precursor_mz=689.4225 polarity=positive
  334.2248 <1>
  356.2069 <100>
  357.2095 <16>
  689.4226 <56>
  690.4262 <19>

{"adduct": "[2M+Na]+", "formula": "C17H27N5O2", "instrument": "Bruker timsTOF Pro 2", "collision_energy": "20 eV", "ccs": "259.9"}
